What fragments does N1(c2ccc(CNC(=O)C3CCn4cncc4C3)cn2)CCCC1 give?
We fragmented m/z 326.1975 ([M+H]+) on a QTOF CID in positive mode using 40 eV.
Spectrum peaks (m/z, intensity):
121.077 5
133.076 7
149.108 2
161.108 100
166.098 8
178.098 6
326.199 3
Collision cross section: 174.5
